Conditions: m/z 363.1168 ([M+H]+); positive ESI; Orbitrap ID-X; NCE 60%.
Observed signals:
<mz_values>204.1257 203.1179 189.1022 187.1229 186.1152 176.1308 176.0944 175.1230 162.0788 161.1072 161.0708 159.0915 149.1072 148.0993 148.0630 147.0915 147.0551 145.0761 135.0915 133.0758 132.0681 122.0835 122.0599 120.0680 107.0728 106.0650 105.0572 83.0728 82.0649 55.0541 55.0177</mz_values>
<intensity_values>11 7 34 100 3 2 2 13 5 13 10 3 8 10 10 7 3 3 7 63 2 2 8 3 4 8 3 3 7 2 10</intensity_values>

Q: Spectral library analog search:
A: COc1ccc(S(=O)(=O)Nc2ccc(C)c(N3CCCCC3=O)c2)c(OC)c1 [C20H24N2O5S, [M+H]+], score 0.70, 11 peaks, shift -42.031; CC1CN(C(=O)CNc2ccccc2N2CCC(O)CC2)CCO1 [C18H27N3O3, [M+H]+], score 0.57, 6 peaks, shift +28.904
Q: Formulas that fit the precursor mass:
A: C11H23ClN2O9 (+0.9 ppm), C18H19FN2O3S (-1.4 ppm), C14H28Cl2O4S (+2.7 ppm), C16H19ClN6S (+4.1 ppm), C15H20F2N2O4S (-4.6 ppm); 57 CHNOPSFCl formulas within 5 ppm
Q: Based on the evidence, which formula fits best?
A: C18H19FN2O3S
Q: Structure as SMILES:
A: c1(N2CCCCC2=O)cc(NS(=O)(=O)c2ccc(F)cc2)ccc1C
